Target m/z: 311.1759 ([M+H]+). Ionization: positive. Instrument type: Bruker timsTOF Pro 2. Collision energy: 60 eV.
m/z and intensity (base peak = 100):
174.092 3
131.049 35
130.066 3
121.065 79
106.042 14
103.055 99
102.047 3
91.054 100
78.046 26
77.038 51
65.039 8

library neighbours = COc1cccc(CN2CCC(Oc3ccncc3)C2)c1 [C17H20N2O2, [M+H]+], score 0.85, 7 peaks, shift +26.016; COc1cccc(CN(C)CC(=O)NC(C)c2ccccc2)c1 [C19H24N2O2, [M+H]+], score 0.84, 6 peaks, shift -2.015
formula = C19H22N2O2
diagnostic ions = 91.054 = benzyl/tropylium; 77.038 = phenyl
smiles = c1ccccc1C1CC(=O)NCCN1Cc1cccc(OC)c1
